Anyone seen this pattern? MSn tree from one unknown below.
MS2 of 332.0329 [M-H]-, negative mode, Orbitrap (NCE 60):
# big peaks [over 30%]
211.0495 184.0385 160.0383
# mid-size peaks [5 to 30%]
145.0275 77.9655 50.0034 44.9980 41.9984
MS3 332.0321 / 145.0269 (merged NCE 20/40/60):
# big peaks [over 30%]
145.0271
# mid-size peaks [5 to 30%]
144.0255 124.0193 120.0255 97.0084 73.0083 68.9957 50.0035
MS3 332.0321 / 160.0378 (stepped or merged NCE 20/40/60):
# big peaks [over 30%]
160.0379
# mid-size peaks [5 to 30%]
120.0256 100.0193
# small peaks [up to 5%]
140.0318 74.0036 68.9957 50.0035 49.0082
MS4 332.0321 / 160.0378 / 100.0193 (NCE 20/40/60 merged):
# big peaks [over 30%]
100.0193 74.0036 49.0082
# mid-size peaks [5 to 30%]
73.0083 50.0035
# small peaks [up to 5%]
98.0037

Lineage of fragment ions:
C12H9F3N3O3S-, minus C5H5N3O3S gives C7H4F3-
1. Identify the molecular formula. C12H10F3N3O3S
2. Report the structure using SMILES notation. C(F)(F)(F)c1cccc(-n2cc(S(=O)(=O)NC(C)=O)cn2)c1
3. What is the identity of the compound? N-({1-[3-(trifluoromethyl)phenyl]-1H-pyrazol-4-yl}sulfonyl)acetamide
